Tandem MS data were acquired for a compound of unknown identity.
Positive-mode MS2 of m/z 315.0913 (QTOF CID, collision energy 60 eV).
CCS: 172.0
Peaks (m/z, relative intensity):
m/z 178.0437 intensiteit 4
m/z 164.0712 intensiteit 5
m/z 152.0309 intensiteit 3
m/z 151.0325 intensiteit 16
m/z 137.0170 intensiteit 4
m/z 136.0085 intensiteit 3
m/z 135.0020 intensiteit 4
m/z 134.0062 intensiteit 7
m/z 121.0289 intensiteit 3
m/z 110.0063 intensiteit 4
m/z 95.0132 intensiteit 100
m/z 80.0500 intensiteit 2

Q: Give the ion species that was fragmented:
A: [M+H]+
Q: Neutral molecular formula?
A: C15H14N4O2S
Q: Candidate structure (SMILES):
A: O=C(c1ccoc1)N1CCN(c2ncnc3ccsc23)CC1
